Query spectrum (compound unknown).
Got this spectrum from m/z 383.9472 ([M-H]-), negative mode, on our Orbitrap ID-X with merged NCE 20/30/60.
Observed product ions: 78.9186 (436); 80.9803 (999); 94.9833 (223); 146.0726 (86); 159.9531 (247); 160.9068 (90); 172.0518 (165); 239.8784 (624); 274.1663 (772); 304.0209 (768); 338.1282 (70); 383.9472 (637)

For [M-H]- the neutral molecule weighs 383.9472 + 1.0073 = 384.9545.
The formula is C13H12BrN3O2S2 (-2.5 ppm, RDBE 9).
Which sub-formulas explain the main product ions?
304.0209 C13H10N3O2S2-, loss of hydrogen bromide (BrH)
239.8784 C4H3BrNO2S2-, loss of C9H8N2
160.9068 C4H2BrS-, loss of C9H9N3O2S
159.9531 C4H2NO2S2-, loss of C9H9BrN2
80.9803 C4HS-, loss of C9H10BrN3O2S
78.9186 Br-, loss of C13H11N3O2S2; bromide
Likely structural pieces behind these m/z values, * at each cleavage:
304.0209 *c1ccc(S(=O)(=O)NCCc2c[nH]c3ncccc23)s1
239.8784 *NS(=O)(=O)c1ccc(Br)s1
160.9068 *c1ccc(Br)s1
159.9531 *NS(=O)(=O)c1ccc(*)s1
Confirmed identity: 5-BROMO-N-(2-{1H-PYRROLO[2,3-B]PYRIDIN-3-YL}ETHYL)THIOPHENE-2-SULFONAMIDE, C13H12BrN3O2S2, O=S(=O)(NCCc1c[nH]c2ncccc12)c1ccc(Br)s1
